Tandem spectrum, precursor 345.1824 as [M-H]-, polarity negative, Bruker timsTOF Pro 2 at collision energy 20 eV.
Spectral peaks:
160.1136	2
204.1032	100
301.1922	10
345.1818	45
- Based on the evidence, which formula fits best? C19H26N2O4
- What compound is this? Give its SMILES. O=C(O)c1ccccc1C1CCN(C(=O)NCCC2CCOC2)CC1
